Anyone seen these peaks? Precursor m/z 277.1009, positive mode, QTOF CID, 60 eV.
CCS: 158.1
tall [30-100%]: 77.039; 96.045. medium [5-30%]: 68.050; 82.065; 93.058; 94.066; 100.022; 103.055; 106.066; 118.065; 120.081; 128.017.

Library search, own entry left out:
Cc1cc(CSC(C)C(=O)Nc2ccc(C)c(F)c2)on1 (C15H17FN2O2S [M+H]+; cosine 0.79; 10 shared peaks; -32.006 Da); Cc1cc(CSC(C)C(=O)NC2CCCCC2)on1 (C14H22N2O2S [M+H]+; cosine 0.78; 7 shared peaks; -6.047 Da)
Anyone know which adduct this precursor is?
[M+H]+
Neutral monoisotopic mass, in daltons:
276.0932
Formulas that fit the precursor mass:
C14H13F5 (-0.4 ppm), C9H19F2O5P (-0.7 ppm), C14H16N2O2S (+1.4 ppm), C9H19F3N2S2 (-2.0 ppm); 35 CHNOPSFCl formulas within 10 ppm
Identify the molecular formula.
C14H16N2O2S
Exercise: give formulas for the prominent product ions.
96.045 C5H6NO+, 77.039 C6H5+, 68.050 C4H6N+
What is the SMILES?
c1ccccc1NC(=O)C(C)SCc1cc(C)no1
